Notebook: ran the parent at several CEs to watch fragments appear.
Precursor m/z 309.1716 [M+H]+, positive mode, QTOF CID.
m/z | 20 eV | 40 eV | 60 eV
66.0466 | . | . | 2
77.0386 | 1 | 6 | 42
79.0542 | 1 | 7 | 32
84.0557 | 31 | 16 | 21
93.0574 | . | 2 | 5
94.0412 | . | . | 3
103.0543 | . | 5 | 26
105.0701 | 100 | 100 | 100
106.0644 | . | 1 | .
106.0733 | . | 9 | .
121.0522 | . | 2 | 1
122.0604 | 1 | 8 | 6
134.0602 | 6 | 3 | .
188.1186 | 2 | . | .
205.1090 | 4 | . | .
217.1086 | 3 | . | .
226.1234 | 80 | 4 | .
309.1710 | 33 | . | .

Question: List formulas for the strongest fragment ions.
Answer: 226.1234 C15H16NO+; 105.0701 C8H9+; 103.0543 C8H7+; 84.0557 C3H6N3+; 79.0542 C6H7+; 77.0386 C6H5+
Question: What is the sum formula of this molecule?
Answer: C18H20N4O
Question: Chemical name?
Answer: N-[(1-methyl-1H-1,2,4-triazol-5-yl)methyl]-3-[(2-methylphenyl)methoxy]aniline
Question: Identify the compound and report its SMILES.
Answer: Cc1ccccc1COc1cccc(NCc2ncnn2C)c1
